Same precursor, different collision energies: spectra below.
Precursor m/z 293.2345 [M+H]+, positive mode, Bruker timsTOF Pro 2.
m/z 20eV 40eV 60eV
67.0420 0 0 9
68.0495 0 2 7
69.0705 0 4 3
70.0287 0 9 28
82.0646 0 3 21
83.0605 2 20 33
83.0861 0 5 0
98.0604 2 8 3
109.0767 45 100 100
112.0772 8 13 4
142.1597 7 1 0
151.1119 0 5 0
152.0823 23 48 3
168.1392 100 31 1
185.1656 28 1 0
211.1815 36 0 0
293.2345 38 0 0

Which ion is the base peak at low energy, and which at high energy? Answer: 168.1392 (C10H18NO+) and 109.0767 (C6H9N2+), respectively.
{"fragments": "211.1815 C12H23N2O+; 185.1656 C10H21N2O+; 168.1392 C10H18NO+; 152.0823 C7H10N3O+; 112.0772 C6H10NO+; 109.0767 C6H9N2+; 83.0605 C4H7N2+; 82.0646 C5H8N+", "formula": "C16H28N4O", "smiles": "CC(C)CC1CCCCN1C(=O)NC(C)c1cnn(C)c1"}
